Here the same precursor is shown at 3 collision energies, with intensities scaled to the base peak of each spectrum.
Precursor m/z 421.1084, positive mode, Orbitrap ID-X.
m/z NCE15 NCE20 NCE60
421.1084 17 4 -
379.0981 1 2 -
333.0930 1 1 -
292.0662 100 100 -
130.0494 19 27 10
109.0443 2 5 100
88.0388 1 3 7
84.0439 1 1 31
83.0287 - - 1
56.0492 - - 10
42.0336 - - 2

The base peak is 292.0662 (C12H11FN5OS+) when the collision energy is low and 109.0443 (C7H6F+) when it is high.
Question: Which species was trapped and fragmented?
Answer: [M+H]+
Question: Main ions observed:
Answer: 292.0662 C12H11FN5OS+, 130.0494 C5H8NO3+, 109.0443 C7H6F+, 84.0439 C4H6NO+
Question: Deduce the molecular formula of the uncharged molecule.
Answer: C17H17FN6O4S
Question: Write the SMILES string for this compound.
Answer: CC(=O)NC(CSc1nc2c(=O)[nH]c(N)nc2n1Cc1ccc(F)cc1)C(=O)O
